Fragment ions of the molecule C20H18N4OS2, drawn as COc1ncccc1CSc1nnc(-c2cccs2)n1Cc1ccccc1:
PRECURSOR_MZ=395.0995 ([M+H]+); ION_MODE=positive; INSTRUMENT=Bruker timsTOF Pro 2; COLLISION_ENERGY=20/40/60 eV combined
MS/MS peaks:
dominant, > 30 %:
122.0605 [C7H8NO+] 92.0499 [C6H6N+]
intermediate, 5–30 %:
395.1000 [C20H19N4OS2+] 94.0654 [C6H8N+] 91.0546 [C7H7+]
minor, ≤ 5 %:
65.0392
CCS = 189.9
